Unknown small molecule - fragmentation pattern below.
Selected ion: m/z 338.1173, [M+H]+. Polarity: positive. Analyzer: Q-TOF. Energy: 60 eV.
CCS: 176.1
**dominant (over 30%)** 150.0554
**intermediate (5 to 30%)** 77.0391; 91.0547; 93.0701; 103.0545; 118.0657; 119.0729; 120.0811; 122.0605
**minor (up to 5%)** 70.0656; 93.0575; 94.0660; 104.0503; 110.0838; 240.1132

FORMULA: C15H19N3O4S
SMILES: CCc1ccc(C(=O)O)cc1NS(=O)(=O)c1c[nH]c(C(C)C)n1
